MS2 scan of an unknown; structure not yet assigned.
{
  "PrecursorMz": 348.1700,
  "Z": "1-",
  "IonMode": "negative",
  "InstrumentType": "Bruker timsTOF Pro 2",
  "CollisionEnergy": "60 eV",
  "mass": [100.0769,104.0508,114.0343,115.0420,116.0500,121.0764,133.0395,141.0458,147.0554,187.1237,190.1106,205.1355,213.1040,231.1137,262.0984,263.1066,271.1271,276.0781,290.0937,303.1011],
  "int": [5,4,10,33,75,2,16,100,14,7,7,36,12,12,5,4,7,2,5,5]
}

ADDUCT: [M-H]-
NEUTRAL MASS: 349.1790
PRECURSOR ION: C21H22N3O2-
FRAGMENTS: 231.1137 C13H15N2O2-; 213.1040 C13H13N2O-; 205.1355 C12H17N2O-; 147.0554 C8H7N2O-; 141.0458 C9H5N2-; 116.0500 C8H6N-; 115.0420 C8H5N-; 114.0343 C8H4N-
FORMULA: C21H23N3O2
RDBE: 12
GROUPS: amide; benzene ring; indole
SMILES: Cc1ccc(NC(=O)c2cccc3cc[nH]c23)cc1NC(=O)C(C)(C)C
NAME: N-[3-(2,2-dimethylpropanamido)-4-methylphenyl]-1H-indole-7-carboxamide
